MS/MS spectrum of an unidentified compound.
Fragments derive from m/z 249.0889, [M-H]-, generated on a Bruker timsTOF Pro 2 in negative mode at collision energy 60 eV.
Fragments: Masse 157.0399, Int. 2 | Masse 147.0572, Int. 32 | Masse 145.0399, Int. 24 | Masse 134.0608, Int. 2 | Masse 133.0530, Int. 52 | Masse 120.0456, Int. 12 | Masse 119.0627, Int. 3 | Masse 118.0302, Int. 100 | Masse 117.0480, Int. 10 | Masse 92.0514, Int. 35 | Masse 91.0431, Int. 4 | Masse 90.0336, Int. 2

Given [M-H]-, one obtains M = 249.0889 + 1.0073 = 250.0962 Da.
Formula: C12H14N2O4, +3.3 ppm, RDBE 7 (one of 15 candidates at 10 ppm).
Reading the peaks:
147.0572 C8H7N2O-, loss of C4H6O3
133.0530 C8H7NO-, loss of C4H6NO3
120.0456 C7H6NO-, loss of C5H7NO3
118.0302 C7H4NO-, loss of C5H9NO3
92.0514 C6H6N-, loss of C6H7NO4
Matched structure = methyl 2-[(4-acetamidophenyl)formamido]acetate, C12H14N2O4, c1cc(NC(C)=O)ccc1C(=O)NCC(=O)OC
Is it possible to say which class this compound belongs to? Carboxylic acids and derivatives
